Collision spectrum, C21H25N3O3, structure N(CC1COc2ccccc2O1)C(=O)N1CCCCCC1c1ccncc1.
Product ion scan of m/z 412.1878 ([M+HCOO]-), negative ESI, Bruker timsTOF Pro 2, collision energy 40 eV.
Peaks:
78.0349|0.24,
108.0214|0.15,
109.0301|1.00,
135.0475|0.02,
218.1302|0.03,
366.1756|0.02
